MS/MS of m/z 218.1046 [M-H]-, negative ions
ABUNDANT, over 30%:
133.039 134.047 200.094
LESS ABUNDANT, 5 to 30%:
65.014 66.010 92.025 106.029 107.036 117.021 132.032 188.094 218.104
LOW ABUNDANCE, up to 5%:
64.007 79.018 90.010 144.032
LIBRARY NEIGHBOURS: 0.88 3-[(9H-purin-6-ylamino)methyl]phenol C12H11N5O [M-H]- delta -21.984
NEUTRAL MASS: 219.1120
CANDIDATE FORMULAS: C10H13N5O (-0.6 ppm), C10H21NS2 (+1.5 ppm)
FORMULA: C10H13N5O
FRAGMENTS: 200.094 C10H10N5-, 188.094 C9H10N5-, 134.047 C5H4N5-, 133.039 C5H3N5-, 132.032 C5H2N5-, 117.021 C5HN4-
DIAGNOSTIC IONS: 134.047 = deprotonated adenine
SMILES: C(CNc1ncnc2nc[nH]c12)=C(C)CO
NAME: trans-Zeatin
INSTRUMENT: Orbitrap ID-X, MSn scans merged into one pseudo-MS2
COLLISION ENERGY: merged NCE 20/40/45/60
